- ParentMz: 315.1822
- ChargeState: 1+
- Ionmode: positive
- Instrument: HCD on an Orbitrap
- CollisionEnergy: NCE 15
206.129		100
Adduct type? [M+H]+. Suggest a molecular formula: C17H22N4O2. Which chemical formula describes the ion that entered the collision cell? C17H23N4O2+. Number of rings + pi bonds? 9. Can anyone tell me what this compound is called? 2-methoxy-3-(3-{[(2-methylpyridin-4-yl)oxy]methyl}piperidin-1-yl)pyrazine. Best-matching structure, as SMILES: COc1nccnc1N1CCCC(COc2ccnc(C)c2)C1.
